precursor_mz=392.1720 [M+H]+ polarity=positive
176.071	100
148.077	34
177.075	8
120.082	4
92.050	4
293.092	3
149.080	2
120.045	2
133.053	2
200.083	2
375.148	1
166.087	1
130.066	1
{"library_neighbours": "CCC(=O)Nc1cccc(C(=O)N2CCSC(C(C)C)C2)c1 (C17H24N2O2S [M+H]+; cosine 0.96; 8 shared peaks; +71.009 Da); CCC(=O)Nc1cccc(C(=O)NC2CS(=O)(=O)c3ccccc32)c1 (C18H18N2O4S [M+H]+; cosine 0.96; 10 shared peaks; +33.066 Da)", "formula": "C21H21N5O3", "precursor_ion": "C21H22N5O3+", "fragments": "176.071 C10H10NO2+, 148.077 C9H10NO+, 120.082 C8H10N+, 92.050 C6H6N+", "smiles": "CCC(=O)Nc1cccc(C(=O)Nc2cc(C(N)=O)ccc2-n2cc(C)cn2)c1", "instrument": "Bruker timsTOF Pro 2", "collision_energy": "40 eV", "ccs": "196.4"}
